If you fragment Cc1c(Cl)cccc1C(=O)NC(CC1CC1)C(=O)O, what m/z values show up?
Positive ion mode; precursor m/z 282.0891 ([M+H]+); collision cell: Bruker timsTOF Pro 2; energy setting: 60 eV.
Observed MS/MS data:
S, >30%: 89.0390 [C7H5+],125.0160 [C7H6Cl+]
M, 5-30%: 99.0001
W, <5%: 153.0107 [C8H6ClO+]
